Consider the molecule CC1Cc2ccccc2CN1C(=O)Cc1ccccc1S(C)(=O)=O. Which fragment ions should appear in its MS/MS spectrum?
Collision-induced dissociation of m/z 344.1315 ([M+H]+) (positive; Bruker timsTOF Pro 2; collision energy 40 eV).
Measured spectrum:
 Peak m/z        RA assignment
 107.0501         6
 131.0862         3   C10H11+
 148.1131        13  C10H14N+
 169.0329       100  C8H9O2S+
